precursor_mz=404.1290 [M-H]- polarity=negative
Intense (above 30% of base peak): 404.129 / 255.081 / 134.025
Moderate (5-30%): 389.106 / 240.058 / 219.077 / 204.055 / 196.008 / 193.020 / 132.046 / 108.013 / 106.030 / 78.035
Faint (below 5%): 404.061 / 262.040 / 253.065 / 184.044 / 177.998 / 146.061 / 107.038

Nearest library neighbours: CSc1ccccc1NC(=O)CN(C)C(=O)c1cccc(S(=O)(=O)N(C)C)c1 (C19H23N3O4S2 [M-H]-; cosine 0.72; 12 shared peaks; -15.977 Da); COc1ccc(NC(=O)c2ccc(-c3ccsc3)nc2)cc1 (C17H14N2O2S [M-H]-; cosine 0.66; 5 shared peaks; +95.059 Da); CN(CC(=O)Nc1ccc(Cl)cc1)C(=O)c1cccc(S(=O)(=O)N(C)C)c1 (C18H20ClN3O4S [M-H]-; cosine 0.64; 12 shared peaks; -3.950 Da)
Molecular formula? C19H23N3O5S
Main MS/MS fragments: 219.077 C11H11N2O3-, 196.008 C8H6NO3S-, 134.025 C7H4NO2-
Propose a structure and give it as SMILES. COc1ccc(NC(=O)CN(C)C(=O)c2cccc(S(=O)(=O)N(C)C)c2)cc1
Instrument: Bruker timsTOF Pro 2
Which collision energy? stepped 20/40/60 eV
Collision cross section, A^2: 192.8
